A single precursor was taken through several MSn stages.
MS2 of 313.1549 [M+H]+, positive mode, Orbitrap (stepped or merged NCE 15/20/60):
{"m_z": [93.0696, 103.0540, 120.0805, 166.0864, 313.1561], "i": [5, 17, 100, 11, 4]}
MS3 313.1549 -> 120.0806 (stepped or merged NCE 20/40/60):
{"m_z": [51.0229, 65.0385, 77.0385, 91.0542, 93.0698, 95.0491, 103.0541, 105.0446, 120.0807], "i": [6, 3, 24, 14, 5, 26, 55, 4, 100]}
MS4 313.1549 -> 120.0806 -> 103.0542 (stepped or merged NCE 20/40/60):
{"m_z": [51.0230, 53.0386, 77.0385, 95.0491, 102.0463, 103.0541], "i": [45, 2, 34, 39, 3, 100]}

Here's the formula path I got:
C18H21N2O3+ -(C10H11NO3)-> C8H10N+ -(H3N)-> C8H7+
Composition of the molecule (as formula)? C18H20N2O3. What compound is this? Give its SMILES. NC(Cc1ccccc1)C(=O)NC(Cc1ccccc1)C(=O)O. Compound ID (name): H-phe-phe-oh.
